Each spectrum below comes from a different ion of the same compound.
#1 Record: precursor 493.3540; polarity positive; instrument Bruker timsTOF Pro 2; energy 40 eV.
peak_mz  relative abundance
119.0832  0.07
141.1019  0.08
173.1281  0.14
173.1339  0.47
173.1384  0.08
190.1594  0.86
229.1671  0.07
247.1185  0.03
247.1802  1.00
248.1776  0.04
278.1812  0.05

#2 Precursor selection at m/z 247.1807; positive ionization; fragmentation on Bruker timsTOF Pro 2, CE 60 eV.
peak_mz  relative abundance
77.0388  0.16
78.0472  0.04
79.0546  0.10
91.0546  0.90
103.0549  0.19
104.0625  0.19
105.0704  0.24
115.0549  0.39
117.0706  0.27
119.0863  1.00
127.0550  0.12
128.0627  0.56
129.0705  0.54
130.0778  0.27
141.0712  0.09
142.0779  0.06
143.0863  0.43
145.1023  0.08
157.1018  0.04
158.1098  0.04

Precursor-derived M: 246.1734 from 493.3540 as [2M+H]+; 246.1734 from 247.1807 as [M+H]+.
1. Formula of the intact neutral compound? C15H22N2O
2. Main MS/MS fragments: from the [2M+H]+ precursor, 247.1802 C15H23N2O+; 190.1594 C13H20N+; 173.1339 C13H17+; 141.1019 C7H13N2O+
3. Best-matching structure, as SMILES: Cc1cccc(C2CCCCN2C(=O)CN)c1C
